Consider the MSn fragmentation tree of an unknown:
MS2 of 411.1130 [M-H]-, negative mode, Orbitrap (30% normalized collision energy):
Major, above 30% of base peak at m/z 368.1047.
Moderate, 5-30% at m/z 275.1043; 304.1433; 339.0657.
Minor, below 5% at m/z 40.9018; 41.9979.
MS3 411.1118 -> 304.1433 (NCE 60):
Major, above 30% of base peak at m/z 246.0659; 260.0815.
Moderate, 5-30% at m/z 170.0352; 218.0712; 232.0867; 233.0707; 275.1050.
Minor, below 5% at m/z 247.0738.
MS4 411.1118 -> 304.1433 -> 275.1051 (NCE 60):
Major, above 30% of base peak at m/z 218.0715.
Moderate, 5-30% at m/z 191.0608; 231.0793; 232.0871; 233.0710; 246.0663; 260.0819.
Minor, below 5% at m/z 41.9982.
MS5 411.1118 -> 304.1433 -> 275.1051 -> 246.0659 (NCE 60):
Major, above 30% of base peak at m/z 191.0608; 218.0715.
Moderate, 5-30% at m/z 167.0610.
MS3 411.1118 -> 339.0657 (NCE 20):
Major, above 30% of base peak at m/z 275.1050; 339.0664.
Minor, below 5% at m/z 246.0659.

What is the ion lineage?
C20H19N4O4S- -(CHNO3S)-> C19H18N3O- -(C2H5)-> C17H13N3O- -(C2H5)-> C15H8N3O-
Q: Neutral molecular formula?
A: C20H20N4O4S
Q: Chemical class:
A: Benzimidazoles
Q: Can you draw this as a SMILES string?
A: CCn1c(=O)n(CC)c2cc(NC3=C(C(N)=O)S(=O)(=O)c4ccccc43)ccc21
Q: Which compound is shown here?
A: 3-[(1,3-DIETHYL-2-OXO-2,3-DIHYDRO-1H-1,3-BENZIMIDAZOL-5-YL)AMINO]-1,1-DIOXO-1H-1-BENZOTHIOPHENE-2-CARBOXAMIDE
